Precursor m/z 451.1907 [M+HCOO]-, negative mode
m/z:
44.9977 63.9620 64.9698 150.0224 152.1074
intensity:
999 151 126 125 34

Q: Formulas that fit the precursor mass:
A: C21H30N2O4S (-0.3 ppm), C15H29F3N2O7 (-0.5 ppm), C14H25ClF2N10 (+1.2 ppm), C14H30N8O2S2 (-2.0 ppm), C11H31FN8O3S2 (-4.8 ppm); 62 CHNOPSFCl formulas within 5 ppm
Q: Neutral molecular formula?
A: C21H30N2O4S
Q: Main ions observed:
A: 150.0224 C4H8NO3S-; 64.9698 HO2S-; 63.9620 O2S-
Q: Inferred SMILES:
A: O=C(CC1CC2CCC1C2)NCc1ccccc1CS(=O)(=O)N1CCOCC1
Q: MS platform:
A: Orbitrap ID-X
Q: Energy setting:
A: NCE 60%
